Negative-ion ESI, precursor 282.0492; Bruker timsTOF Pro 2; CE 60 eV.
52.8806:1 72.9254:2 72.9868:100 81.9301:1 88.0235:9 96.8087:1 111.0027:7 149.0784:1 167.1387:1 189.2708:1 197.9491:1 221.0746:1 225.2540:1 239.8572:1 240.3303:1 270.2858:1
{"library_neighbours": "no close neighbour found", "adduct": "[M-H]-", "neutral_mass": "283.0562", "candidate_formulas": "C10H13N5OS2 (+1.1 ppm), C7H14FN5O2S2 (-2.9 ppm), C7H11F2N5O3S (+5.0 ppm), C10H7F6N3 (+7.3 ppm); 38 CHNOPSFCl formulas within 10 ppm", "formula": "C10H13N5OS2", "smiles": "CCc1nnc(NC(=O)NCc2cnc(C)s2)s1"}
